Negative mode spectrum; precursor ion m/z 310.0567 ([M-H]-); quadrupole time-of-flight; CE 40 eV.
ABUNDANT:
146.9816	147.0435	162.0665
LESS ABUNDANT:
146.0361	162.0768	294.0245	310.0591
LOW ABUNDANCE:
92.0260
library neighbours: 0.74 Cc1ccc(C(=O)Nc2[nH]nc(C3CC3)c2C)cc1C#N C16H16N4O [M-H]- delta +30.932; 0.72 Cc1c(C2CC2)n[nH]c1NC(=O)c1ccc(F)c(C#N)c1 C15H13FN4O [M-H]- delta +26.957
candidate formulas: C14H12ClF2N3O (+0.9 ppm), C13H17Cl2F2NO (-5.0 ppm), C9H15ClFN5O2S (+6.7 ppm); 56 CHNOPSFCl formulas within 10 ppm
formula: C14H12ClF2N3O
precursor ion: C14H11ClF2N3O-
fragments: 294.0245 C13H7ClF2N3O-, 162.0665 C8H8N3O-, 147.0435 C7H5N3O-, 146.9816 C6H2ClF2-, 146.0361 C7H4N3O-
smiles: CC(C)c1ncc(NC(=O)c2cc(F)c(F)cc2Cl)cn1
